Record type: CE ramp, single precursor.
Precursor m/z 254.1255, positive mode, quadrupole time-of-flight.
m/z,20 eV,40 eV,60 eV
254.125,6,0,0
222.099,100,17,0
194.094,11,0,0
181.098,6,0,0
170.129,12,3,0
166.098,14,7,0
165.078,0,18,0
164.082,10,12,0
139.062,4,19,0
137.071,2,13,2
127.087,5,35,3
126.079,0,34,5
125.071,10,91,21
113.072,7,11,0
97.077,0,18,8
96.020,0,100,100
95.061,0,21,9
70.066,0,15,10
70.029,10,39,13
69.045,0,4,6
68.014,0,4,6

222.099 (C9H12N5O2+) is most intense at low collision energy but is overtaken by 96.020 (C3H2N3O+) at high collision energy.
Q: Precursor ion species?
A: [M+H]+
Q: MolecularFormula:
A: C10H15N5O3
Q: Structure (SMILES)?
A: O(C)CCN1CCN(C(=O)c2c[nH]nn2)CC1=O
